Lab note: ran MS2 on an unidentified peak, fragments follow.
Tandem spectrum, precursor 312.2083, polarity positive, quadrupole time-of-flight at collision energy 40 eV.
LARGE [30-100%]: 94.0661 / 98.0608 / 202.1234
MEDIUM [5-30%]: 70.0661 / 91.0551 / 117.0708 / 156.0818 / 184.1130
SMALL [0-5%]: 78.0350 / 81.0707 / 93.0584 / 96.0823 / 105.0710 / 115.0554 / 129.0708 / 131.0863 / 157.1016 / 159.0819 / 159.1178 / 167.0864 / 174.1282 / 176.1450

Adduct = [M+H]+
Formula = C19H25N3O
Groups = urea, benzene ring, pyrrolidine
Smiles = C(NC(=O)N1CCCC1CCc1ccccc1)c1cccn1C
